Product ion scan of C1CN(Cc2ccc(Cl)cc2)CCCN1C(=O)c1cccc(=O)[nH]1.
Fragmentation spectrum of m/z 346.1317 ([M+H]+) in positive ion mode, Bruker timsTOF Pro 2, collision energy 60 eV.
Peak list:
Product m/z	intensity	Annotation
89.039	145	C7H5+
90.048	32	C7H6+
94.030	59	C5H4NO+
99.000	103
125.016	999	C7H6Cl+
Collision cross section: 179.4
